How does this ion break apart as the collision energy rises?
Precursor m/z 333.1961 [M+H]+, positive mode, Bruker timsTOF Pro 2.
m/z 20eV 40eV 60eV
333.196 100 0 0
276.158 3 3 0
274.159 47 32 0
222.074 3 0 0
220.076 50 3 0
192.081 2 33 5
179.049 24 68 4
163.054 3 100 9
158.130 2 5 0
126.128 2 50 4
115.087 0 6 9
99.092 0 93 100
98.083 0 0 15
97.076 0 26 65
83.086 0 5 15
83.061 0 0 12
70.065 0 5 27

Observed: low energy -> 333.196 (C14H29N4O3S+) base peak; high energy -> 99.092 (C5H11N2+) base peak.
What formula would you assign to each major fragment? 274.159 C12H24N3O2S+, 220.076 C7H14N3O3S+, 99.092 C5H11N2+, 97.076 C5H9N2+, 83.086 C6H11+, 83.061 C4H7N2+, 70.065 C4H8N+. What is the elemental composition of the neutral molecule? C14H28N4O3S. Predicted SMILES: CN(C1CCCCC1)S(=O)(=O)N1CCN(CCC(N)=O)CC1.
